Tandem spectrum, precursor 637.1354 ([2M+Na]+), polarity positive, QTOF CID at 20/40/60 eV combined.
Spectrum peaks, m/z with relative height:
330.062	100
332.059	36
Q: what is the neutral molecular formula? C14H14ClN3O3.
